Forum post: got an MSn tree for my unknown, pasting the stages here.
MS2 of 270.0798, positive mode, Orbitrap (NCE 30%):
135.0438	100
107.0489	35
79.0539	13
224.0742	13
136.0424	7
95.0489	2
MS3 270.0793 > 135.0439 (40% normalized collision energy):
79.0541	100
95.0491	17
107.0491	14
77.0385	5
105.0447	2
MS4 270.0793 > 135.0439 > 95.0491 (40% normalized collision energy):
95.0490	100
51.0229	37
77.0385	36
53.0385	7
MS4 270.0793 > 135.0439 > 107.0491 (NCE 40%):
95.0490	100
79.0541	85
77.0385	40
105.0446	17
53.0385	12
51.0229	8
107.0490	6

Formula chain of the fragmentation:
C12H16NO4S+ -(C4H9NO2S)-> C8H7O2+ -(C2O)-> C6H7O+
C12H16NO4S+ -(C4H9NO2S)-> C8H7O2+ -(CO)-> C7H7O+
Precursor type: [M+H]+
Write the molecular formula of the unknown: C12H15NO4S
Predicted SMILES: O=C(O)C(c1ccccc1)N1CCS(=O)(=O)CC1
